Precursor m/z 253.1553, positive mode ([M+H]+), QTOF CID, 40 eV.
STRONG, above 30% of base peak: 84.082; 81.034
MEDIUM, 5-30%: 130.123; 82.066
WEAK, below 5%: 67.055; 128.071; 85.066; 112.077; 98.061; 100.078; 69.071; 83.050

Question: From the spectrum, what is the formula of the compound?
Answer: C13H20N2O3
Question: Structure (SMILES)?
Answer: CCOCC1CCN(C(=O)NCc2ccoc2)C1
